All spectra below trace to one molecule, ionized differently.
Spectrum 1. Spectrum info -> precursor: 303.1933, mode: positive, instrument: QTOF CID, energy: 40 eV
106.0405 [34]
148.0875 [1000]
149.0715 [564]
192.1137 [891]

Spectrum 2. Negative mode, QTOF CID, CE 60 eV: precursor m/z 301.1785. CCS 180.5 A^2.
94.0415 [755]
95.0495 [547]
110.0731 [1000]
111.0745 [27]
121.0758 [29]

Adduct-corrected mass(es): 302.1860 from 303.1933 as [M+H]+, 302.1858 from 301.1785 as [M-H]-.
{"formula": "C15H22N6O", "fragments": "from the [M+H]+ precursor, 192.1137 C10H14N3O+; 149.0715 C8H9N2O+; 148.0875 C8H10N3+; 106.0405 C5H4N3+", "smiles": "CC(C)c1nncn1CCNC(=O)c1[nH]nc2c1CCCC2"}
